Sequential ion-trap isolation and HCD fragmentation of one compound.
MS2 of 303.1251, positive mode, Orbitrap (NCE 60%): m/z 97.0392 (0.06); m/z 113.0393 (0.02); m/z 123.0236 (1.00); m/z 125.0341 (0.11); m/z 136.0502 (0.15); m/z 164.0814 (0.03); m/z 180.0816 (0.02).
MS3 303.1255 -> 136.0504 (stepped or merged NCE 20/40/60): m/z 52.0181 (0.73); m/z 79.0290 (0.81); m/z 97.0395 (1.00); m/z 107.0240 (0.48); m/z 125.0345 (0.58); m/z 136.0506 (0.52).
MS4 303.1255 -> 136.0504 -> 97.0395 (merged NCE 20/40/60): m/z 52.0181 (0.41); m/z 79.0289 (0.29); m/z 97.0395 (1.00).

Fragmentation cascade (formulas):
C15H16FN4O2+ -(C9H10FNO)-> C6H6N3O+ -(C2HN)-> C4H5N2O+
Which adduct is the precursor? [M+H]+
Formula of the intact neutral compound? C15H15FN4O2
What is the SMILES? O=C(NCCCNC(=O)c1ccccc1F)c1cnccn1
